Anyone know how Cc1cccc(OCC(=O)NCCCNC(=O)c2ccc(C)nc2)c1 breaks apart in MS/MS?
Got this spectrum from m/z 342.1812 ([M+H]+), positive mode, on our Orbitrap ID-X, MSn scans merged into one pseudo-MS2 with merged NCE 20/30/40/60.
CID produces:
peak_mz,rel. int.,ion
342.180,100,C19H24N3O3+
206.118,53,C12H16NO2+
205.134,87,C12H17N2O+
177.102,55,C10H13N2O+
121.065,17,C8H9O+
120.044,86,C7H6NO+
110.060,15,
99.068,44,C5H9NO+
98.084,74,C5H10N2+
97.076,9,C5H9N2+
92.049,96,C6H6N+
91.054,6,C7H7+
71.036,4,C3H5NO+
65.038,80,C5H5+
58.065,3,C3H8N+
56.049,3,C3H6N+
51.023,12,
43.042,9,C2H5N+
42.034,4,C2H4N+
41.026,3,C2H3N+
